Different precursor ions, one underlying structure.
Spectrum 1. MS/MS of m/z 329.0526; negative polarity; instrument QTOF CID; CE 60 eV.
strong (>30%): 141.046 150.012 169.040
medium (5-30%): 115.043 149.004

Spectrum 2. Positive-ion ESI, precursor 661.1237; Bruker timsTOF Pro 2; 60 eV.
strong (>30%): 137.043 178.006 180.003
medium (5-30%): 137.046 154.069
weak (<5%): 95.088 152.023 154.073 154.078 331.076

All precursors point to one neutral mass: 330.0599 from 329.0526 as [M-H]-, 330.0582 from 661.1237 as [2M+H]+.
{"formula": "C17H15ClN2OS", "fragments": "from the [M-H]- precursor, 169.040 C10H5N2O-, 150.012 C8H5ClN-, 149.004 C8H4ClN-, 141.046 C9H5N2-, 115.043 C8H5N-", "smiles": "s1ccc(CC2CN(C(=O)c3[nH]c4ccccc4c3Cl)C2)c1"}
